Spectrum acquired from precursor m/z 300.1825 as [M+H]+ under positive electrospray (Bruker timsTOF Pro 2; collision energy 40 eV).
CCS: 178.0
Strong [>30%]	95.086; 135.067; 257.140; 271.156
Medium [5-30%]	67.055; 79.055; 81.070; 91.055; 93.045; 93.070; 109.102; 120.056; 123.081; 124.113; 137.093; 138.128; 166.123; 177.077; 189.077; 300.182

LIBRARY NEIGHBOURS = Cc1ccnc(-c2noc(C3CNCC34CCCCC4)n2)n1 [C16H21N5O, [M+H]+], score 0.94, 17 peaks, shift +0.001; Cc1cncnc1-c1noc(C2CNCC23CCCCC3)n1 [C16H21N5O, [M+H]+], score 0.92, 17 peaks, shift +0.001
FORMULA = C16H21N5O
FRAGMENTS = 271.156 C15H19N4O+; 257.140 C14H17N4O+; 189.077 C9H9N4O+; 138.128 C9H16N+; 135.067 C6H7N4+; 120.056 C6H6N3+; 109.102 C8H13+; 95.086 C7H11+
SMILES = Cc1cnc(-c2noc(C3CNCC34CCCCC4)n2)nc1
